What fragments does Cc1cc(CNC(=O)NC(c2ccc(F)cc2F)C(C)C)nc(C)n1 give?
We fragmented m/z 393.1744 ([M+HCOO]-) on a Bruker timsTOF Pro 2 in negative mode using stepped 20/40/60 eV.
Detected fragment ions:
93.014 4
113.020 4
121.077 4
136.088 8
161.083 45
162.067 3
176.088 6
284.158 2
327.163 30
347.169 100
393.174 8
CCS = 196.0
